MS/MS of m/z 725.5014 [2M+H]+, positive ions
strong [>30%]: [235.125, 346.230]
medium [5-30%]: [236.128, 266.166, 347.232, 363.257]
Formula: C20H31FN4O
Rdbe: 7
Groups: amide; primary amine; tertiary amine; aniline nitrogen; benzene ring; piperazine; aryl fluoride
Smiles: CCN1CCN(c2ccc(C(=O)N(C)C3CCC(N)CC3)cc2F)CC1
Instrument: Bruker timsTOF Pro 2
Collision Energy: 60 eV
Ccs: 286.6
